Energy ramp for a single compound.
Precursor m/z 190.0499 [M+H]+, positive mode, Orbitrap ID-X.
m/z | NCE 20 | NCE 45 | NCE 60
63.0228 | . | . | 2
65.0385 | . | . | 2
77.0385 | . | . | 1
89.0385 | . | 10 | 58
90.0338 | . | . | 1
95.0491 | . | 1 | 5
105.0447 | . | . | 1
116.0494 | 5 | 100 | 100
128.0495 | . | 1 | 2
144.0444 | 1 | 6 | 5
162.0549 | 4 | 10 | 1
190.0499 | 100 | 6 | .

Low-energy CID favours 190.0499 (C10H8NO3+), whereas high-energy CID favours 116.0494 (C8H6N+).
{"formula": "C10H7NO3", "smiles": "o1cc(C(=O)O)nc1-c1ccccc1"}
